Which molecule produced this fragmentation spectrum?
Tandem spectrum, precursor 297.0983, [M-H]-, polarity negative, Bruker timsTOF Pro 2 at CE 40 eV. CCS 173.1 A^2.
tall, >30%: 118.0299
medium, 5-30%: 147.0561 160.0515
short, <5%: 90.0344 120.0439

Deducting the [M-H]- adduct from the precursor gives 297.0983 + 1.0073 = 298.1056 Da.
formula_candidates=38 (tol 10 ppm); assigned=C15H14N4O3; error=-3.4 ppm; rdbe=11
Explaining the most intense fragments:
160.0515 C8H6N3O-, loss of C7H7NO2
118.0299 C7H4NO-, loss of C8H9N3O2
Possible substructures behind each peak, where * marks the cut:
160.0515 *Oc1ccccc1-c1nnc[nH]1
The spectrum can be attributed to N-[(furan-2-yl)methyl]-2-[2-(4H-1,2,4-triazol-3-yl)phenoxy]acetamide, C15H14N4O3, O=C(COc1ccccc1-c1nnc[nH]1)NCc1ccco1.
